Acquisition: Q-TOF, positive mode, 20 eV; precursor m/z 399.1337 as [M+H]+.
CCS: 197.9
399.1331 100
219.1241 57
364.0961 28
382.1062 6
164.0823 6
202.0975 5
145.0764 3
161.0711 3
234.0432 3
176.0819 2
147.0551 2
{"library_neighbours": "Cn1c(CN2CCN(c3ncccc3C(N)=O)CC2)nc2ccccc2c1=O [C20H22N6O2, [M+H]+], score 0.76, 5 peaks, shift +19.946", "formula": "C19H19ClN6O2", "fragments": "382.1062 C19H17ClN5O2+, 364.0961 C19H15ClN5O+, 219.1241 C11H15N4O+, 202.0975 C11H12N3O+, 164.0823 C8H10N3O+, 161.0711 C9H9N2O+, 145.0764 C9H9N2+", "neutral_losses": "H3N (ammonia) to 382.1062", "rdbe": "13", "smiles": "NC(=O)c1cccnc1N1CCN(Cc2nc3ccc(Cl)cc3c(=O)[nH]2)CC1"}
